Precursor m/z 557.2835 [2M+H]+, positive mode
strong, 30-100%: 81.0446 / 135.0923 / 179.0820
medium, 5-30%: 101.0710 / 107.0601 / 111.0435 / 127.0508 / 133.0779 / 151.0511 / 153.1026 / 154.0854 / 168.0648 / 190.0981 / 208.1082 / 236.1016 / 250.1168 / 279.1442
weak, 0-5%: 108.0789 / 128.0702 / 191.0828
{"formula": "C13H18N4O3", "fragments": "151.0511 C7H7N2O2+; 135.0923 C8H11N2+; 81.0446 C4H5N2+", "groups": "amide; lactam; pyrazole", "smiles": "CN1CN(C(=O)C2CCCOC2c2cn[nH]c2)CC1=O", "instrument": "Bruker timsTOF Pro 2", "collision_energy": "60 eV", "ccs": "229.8"}
